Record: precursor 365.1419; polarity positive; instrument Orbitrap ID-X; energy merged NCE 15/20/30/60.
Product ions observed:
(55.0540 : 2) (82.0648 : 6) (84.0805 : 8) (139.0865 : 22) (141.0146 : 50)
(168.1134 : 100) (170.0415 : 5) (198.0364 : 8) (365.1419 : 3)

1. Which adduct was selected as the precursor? [M+H]+
2. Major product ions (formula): 198.0364 C9H6F2NO2+; 168.1134 C8H14N3O+; 141.0146 C7H3F2O+; 139.0865 C7H11N2O+; 84.0805 C5H10N+
3. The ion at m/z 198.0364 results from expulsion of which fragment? C8H13N3O
4. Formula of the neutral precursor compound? C17H18F2N4O3
5. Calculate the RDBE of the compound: 10
6. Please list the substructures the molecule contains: amide; benzene ring; piperidine; aryl fluoride
7. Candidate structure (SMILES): c1(C(=O)NCC(=O)N2CCCC(c3nc(C)no3)C2)ccc(F)c(F)c1
